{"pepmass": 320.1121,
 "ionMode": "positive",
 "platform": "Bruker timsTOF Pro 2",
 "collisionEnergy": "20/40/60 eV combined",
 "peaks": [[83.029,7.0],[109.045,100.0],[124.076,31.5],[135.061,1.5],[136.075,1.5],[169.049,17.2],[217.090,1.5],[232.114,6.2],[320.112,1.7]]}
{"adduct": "[M+H]+", "precursor_ion": "C17H19FNO2S+", "fragments": "169.049 C9H10FS+, 124.076 C7H10NO+, 109.045 C7H6F+", "diagnostic_ions": "109.045 = fluorobenzyl", "formula": "C17H18FNO2S", "rdbe": "9", "smiles": "COc1ccccc1NC(=O)C(C)SCc1ccccc1F"}
